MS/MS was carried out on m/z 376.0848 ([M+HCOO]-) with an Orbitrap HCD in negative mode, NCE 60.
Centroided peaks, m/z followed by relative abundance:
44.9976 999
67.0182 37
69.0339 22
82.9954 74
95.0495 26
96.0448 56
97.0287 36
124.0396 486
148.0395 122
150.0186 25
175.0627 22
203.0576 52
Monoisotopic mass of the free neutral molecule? 331.0878
Formula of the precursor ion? C18H18NO6S-
Write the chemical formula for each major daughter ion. 124.0396 C6H6NO2-; 97.0287 C5H5O2-; 96.0448 C5H6NO-; 82.9954 C4H3S-; 67.0182 C4H3O-
Calculated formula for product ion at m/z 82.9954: C4H3S-
Name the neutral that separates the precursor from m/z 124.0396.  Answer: C12H12O4S
Elemental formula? C17H17NO4S
What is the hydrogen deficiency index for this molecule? 10
Contained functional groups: amide, alcohol, furan, thiophene
Enter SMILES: Cc1cc(C(=O)NCC(O)(c2ccoc2)c2cccs2)c(C)o1
